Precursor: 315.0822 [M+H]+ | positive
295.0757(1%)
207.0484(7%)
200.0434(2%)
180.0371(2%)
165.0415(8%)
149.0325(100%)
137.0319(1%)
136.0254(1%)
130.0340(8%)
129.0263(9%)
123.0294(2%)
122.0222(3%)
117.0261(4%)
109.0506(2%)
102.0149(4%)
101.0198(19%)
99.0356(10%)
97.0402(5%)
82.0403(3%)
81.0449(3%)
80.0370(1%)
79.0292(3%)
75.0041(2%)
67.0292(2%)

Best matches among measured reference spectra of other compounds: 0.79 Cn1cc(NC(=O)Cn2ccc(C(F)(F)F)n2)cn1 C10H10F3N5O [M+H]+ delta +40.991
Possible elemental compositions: C15H19ClO3S (+1.8 ppm), C11H9F3N6O2 (+3.2 ppm), C11H17F2O6P (+5.9 ppm), C12H14F4O5 (-9.0 ppm), C10H17ClF2N4OS (-9.7 ppm); 70 CHNOPSFCl formulas within 10 ppm
Molecular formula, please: C11H9F3N6O2
Major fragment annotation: 165.0415 C6H5N4O2+, 149.0325 C5H4F3N2+, 129.0263 C5H3F2N2+, 99.0356 C4H4FN2+, 97.0402 C4H5N2O+
How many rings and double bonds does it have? 9
Top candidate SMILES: Cc1nc(Cc2noc(Cn3ccc(C(F)(F)F)n3)n2)no1
Which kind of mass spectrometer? Bruker timsTOF Pro 2
CE: 40 eV
CCS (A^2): 158.2
